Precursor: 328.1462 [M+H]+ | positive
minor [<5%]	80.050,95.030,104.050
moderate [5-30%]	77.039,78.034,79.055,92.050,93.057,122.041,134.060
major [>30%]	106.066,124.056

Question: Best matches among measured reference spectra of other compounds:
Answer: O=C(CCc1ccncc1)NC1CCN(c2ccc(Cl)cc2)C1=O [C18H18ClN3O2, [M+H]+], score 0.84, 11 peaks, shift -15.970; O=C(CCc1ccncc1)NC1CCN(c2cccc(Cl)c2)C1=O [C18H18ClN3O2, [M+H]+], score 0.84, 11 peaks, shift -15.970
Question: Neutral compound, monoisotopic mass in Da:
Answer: 327.1383
Question: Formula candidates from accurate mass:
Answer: C18H18FN3O2 (+1.9 ppm), C10H22FN5O4S (+3.9 ppm), C21H17N3O (+5.4 ppm); 42 CHNOPSFCl formulas within 10 ppm
Question: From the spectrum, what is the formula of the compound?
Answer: C18H18FN3O2
Question: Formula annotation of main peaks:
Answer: 134.060 C8H8NO+, 124.056 C7H7FN+, 122.041 C7H5FN+, 106.066 C7H8N+, 93.057 C6H7N+, 92.050 C6H6N+, 78.034 C5H4N+, 77.039 C6H5+
Question: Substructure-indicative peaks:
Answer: 77.039 = phenyl
Question: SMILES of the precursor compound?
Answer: O=C(CCc1cccnc1)NC1CCN(c2ccccc2F)C1=O
Question: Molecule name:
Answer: N-[1-(2-fluorophenyl)-2-oxopyrrolidin-3-yl]-3-(pyridin-3-yl)propanamide
Question: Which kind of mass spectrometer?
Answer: Bruker timsTOF Pro 2
Question: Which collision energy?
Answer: 60 eV
Question: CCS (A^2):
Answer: 171.0
